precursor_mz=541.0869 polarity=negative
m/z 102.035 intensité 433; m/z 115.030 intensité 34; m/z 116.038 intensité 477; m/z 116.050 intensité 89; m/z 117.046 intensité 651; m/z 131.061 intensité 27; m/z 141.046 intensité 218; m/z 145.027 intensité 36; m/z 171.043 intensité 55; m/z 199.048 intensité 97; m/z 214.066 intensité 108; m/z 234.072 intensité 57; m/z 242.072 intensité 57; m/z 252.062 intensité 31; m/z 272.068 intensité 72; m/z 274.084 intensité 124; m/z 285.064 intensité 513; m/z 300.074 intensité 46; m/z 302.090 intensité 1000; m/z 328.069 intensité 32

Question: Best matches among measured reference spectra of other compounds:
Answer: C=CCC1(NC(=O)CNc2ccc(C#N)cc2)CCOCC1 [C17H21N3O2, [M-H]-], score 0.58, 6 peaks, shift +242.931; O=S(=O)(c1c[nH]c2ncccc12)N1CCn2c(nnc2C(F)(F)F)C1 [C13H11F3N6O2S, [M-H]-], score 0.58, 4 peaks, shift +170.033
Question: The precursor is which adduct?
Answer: [M+Cl]-
Question: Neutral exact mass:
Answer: 506.1177
Question: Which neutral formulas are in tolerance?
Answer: C24H16F6N4O2 (-0.5 ppm), C12H24Cl2F4N8O5 (-1.6 ppm), C13H28Cl2F4N8S2 (-3.3 ppm), C32H20F2O2S (+4.5 ppm); 274 CHNOPSFCl formulas within 5 ppm
Question: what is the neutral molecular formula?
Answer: C24H16F6N4O2
Question: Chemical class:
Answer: Phenylpropanoids and polyketides > Stilbenes
Question: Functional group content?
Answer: nitrile, urea, benzene ring, trifluoromethyl
Question: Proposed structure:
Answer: c1cc(C(Cc2ccc(C#N)cc2)=NNC(=O)Nc2ccc(OC(F)(F)F)cc2)cc(C(F)(F)F)c1
Question: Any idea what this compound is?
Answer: Metaflumizone
Question: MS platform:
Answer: Orbitrap ID-X
Question: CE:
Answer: 60% (normalized)
